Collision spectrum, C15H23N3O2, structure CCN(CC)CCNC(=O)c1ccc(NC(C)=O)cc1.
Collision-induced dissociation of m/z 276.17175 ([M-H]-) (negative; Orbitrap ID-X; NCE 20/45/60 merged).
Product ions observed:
mzs = np.array([276.17068,92.04997,189.06602,133.05254,234.16038,134.06029,147.05571,147.06782,122.02441])
intensities = np.array([1000,262,224,148,112,76,73,45,35])
